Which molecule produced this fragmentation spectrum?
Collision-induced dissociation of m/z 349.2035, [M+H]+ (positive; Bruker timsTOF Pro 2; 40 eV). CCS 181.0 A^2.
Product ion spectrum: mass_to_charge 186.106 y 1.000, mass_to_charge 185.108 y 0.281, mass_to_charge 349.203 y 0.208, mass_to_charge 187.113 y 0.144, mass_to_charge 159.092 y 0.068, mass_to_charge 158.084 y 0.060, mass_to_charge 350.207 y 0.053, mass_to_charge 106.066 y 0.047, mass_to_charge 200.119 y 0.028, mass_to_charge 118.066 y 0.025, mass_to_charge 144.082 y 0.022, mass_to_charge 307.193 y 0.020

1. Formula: C21H24N4O
2. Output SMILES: c1cc(NC(C)=O)ccc1CNC(C)c1ccc(-n2ccnc2C)cc1
